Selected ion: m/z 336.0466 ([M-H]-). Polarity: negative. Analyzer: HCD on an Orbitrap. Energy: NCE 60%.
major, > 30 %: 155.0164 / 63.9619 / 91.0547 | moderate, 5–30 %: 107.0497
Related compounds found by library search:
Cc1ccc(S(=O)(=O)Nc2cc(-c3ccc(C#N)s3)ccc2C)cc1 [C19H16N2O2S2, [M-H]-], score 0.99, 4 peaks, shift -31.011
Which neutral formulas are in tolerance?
C22H8FNO2 (-0.1 ppm), C16H16ClNO3S (-0.2 ppm), C12H6F3N7O2 (+1.1 ppm), C15H8FN7S (-2.1 ppm), C17H8F5NO (+3.8 ppm); 46 CHNOPSFCl formulas within 5 ppm
Suggest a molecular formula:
C16H16ClNO3S
RDB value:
9
Output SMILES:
c1cc(NC(=O)CCS(=O)(=O)c2ccc(C)cc2)ccc1Cl
